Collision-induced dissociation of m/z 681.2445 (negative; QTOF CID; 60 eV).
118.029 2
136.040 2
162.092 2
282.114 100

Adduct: [2M-H]-
Formula: C19H19NO5
Smiles: O1CC(NC(=O)c2ccc(OCC(=O)O)cc2)Cc2c(C)cccc21
